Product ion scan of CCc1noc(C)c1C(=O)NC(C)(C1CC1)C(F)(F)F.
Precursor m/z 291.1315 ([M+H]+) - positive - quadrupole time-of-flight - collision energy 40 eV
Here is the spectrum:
68.014 (I=7), 68.050 (I=10), 69.034 (I=7), 73.046 (I=11), 77.021 (I=9), 77.039 (I=10),
96.045 (I=100), 110.061 (I=36), 111.044 (I=13), 117.052 (I=12), 138.055 (I=44), 155.083 (I=4)
